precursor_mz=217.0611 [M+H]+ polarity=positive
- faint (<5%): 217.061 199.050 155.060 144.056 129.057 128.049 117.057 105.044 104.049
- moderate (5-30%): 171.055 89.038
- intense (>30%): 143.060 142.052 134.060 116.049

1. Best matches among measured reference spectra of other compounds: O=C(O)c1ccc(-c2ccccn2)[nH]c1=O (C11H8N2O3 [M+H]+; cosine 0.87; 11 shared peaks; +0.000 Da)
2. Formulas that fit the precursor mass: C11H8N2O3 (+1.5 ppm), C6H11F3N2OS (-2.8 ppm), C5H14Cl2N4O (-3.0 ppm), C8H9FN2O4 (-3.8 ppm), C8H12ClF3O (+4.4 ppm); 6 CHNOPSFCl formulas within 5 ppm
3. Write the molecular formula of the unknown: C11H8N2O3
4. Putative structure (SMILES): c1ncccc1-c1ccc(C(=O)O)c(=O)[nH]1
5. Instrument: Orbitrap ID-X
6. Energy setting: NCE 60
